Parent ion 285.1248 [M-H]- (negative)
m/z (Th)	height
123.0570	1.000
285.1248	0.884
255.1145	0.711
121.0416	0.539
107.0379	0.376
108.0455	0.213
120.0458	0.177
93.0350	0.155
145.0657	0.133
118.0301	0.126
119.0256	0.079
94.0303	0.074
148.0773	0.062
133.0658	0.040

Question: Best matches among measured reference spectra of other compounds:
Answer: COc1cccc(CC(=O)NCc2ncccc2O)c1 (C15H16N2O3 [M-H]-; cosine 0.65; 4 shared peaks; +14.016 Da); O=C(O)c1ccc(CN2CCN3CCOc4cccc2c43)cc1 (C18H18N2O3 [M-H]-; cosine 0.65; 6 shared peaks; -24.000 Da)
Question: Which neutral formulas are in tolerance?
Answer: C8H20ClFN6O2 (+0.2 ppm), C7H20FN6O3P (+0.8 ppm), C16H18N2O3 (+1.2 ppm), C7H23N6O2PS (-7.0 ppm); 32 CHNOPSFCl formulas within 10 ppm
Question: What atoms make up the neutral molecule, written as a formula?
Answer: C16H18N2O3
Question: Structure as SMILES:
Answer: c1ccc2c(c1)C(CO)(NCc1ncccc1O)CCO2
Question: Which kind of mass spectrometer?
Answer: Bruker timsTOF Pro 2
Question: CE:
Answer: stepped 20/40/60 eV
Question: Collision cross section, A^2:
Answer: 164.9
